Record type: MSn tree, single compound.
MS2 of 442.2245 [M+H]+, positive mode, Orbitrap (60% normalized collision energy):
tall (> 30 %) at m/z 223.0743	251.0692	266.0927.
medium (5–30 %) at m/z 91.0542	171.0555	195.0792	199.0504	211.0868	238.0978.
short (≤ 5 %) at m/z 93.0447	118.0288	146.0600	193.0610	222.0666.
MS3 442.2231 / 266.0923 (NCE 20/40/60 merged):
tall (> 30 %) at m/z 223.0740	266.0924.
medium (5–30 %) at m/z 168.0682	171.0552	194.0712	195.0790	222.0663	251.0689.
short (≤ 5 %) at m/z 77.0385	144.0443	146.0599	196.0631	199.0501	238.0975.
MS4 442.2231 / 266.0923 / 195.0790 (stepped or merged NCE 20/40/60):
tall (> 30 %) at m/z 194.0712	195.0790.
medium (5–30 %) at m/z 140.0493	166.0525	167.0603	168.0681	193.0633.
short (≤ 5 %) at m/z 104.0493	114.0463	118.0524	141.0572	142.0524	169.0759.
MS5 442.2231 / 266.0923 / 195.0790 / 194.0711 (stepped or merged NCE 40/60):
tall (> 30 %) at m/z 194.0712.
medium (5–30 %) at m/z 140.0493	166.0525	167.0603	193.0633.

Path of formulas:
C26H28N5O2+, minus C11H16N2 gives C15H12N3O2+, minus C3H3O2 gives C12H9N3+, minus H gives C12H8N3+
Formula: C26H27N5O2
Smiles: COc1ccc(-n2ncc(C(=O)N3CCN(Cc4ccccc4)CC3)c2-n2cccc2)cc1
